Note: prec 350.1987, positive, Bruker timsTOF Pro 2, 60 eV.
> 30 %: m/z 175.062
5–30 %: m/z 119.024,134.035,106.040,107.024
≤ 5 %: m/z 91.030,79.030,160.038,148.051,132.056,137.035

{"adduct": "[M+H]+", "neutral_mass": "349.1903", "formula": "C20H23N5O", "groups": "urea; benzene ring; pyridine; pyrrolidine", "smiles": "Cc1nc2ccc(NC(=O)N3C(C)CC(c4ccccc4)C3C)cn2n1", "name": "2,5-dimethyl-N-{2-methyl-[1,2,4]triazolo[1,5-a]pyridin-6-yl}-3-phenylpyrrolidine-1-carboxamide"}
